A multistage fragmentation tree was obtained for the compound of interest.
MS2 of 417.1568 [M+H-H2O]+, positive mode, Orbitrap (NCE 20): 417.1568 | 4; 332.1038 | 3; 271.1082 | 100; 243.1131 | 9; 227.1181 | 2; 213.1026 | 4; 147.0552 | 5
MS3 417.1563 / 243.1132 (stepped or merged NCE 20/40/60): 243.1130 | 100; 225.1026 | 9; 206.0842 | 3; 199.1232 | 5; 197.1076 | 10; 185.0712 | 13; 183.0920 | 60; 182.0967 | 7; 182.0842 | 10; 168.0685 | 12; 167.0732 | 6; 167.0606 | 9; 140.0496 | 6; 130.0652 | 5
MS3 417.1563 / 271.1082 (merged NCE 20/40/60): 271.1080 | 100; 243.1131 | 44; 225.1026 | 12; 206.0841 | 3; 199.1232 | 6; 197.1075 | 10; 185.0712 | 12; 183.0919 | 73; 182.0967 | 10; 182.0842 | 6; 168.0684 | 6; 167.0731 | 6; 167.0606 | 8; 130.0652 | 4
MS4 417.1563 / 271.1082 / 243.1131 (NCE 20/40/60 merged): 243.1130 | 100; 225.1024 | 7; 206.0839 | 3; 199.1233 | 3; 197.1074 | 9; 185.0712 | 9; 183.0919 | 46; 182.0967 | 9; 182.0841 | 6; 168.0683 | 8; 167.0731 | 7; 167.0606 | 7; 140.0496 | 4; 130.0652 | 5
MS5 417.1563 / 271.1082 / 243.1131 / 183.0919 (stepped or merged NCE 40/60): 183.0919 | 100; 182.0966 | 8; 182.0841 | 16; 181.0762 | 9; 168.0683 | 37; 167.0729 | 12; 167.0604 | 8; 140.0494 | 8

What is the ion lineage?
C23H21N4O4+, minus C9H6N2O2 gives C14H15N2O2+
C23H21N4O4+, minus C8H6N2O gives C15H15N2O3+, minus CO gives C14H15N2O2+, minus C2H4O2 gives C12H11N2+
Candidate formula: C23H22N4O5
Assigned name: Tryptoquivaline Q
Can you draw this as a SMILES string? CC1(C)NC2N(C1=O)c1ccccc1C2(O)CC(C(=O)O)n1cnc2ccccc2c1=O
